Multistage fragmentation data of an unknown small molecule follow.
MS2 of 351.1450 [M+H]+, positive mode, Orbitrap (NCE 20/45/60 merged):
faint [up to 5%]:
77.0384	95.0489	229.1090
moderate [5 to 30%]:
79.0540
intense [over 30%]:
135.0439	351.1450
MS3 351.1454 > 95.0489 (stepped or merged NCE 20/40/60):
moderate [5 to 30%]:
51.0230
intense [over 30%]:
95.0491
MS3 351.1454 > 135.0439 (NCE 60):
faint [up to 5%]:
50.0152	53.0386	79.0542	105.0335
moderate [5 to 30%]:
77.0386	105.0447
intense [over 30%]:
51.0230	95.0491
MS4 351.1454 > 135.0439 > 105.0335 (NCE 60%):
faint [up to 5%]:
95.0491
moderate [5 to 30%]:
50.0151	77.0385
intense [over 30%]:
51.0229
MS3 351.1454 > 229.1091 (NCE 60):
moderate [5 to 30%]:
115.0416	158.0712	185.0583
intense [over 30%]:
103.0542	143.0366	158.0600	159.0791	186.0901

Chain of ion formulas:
C19H19N4O3+ -(C13H12N4O2)-> C6H7O+
C19H19N4O3+ -(C11H12N4O)-> C8H7O2+ -(CH2O)-> C7H5O+
C19H19N4O3+ -(C7H6O2)-> C12H13N4O+
Determine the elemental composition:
C19H18N4O3
Annotation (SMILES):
COc1cccc(-c2cc(NCc3ccc4c(c3)OCO4)nc(N)n2)c1
